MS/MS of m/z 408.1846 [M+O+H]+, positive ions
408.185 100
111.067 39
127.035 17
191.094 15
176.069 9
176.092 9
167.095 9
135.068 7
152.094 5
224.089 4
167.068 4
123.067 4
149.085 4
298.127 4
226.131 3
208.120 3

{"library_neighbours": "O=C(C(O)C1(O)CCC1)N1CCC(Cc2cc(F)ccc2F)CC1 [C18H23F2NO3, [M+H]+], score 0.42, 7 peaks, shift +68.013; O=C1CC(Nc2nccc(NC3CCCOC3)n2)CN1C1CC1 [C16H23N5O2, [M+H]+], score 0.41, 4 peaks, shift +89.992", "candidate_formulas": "C11H25ClF3N9O (+0.4 ppm), C10H25F3N9O2P (+0.8 ppm), C19H23F2N5O2 (+1.1 ppm), C16H33ClF2NO3P (-7.8 ppm); 76 CHNOPSFCl formulas within 10 ppm", "formula": "C19H23F2N5O2", "fragments": "224.089 C12H12F2NO+; 176.092 C8H10N5+; 167.068 C10H9F2+; 127.035 C7H5F2+; 111.067 C4H7N4+", "smiles": "c1(F)ccc(F)c(CCCC(=O)NC2CN(c3ccnc(N)n3)CC2OC)c1", "instrument": "Bruker timsTOF Pro 2", "collision_energy": "stepped 20/40/60 eV", "ccs": "192.7"}
